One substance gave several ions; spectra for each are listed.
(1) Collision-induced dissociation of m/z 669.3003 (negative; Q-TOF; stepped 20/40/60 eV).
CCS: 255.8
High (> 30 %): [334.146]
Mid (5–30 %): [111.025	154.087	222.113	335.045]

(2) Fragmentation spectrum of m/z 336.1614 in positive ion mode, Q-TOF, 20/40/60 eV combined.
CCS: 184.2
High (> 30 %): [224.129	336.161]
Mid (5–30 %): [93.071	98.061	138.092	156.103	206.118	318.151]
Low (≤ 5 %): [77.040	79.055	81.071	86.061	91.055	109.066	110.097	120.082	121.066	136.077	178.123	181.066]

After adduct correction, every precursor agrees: 335.1538 from 669.3003 as [2M-H]-, 335.1541 from 336.1614 as [M+H]+.
Which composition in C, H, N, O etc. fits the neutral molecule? C18H22FNO4
Label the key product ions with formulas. from the [2M-H]- precursor, 334.146 C18H21FNO4-, 222.113 C12H16NO3-, 154.087 C8H12NO2-, 111.025 C6H4FO-
Top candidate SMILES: O=C(O)C1CC12CCN(C(=O)CCCOc1cccc(F)c1)CC2
Putative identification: 6-[4-(3-fluorophenoxy)butanoyl]-6-azaspiro[2.5]octane-1-carboxylic acid
